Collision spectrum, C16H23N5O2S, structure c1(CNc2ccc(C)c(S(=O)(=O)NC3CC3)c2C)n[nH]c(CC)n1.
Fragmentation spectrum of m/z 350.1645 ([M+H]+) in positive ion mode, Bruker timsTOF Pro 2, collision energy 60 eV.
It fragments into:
77.0390:11  83.0481:18  91.0545:15  96.0562:10  98.0717:76  103.0546:10  104.0500:11  105.0704:9  110.0720:15  111.0797:100  117.0577:36  118.0656:59  119.0730:35  120.0812:53  130.0659:14  132.0813:37
Ion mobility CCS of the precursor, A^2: 174.9
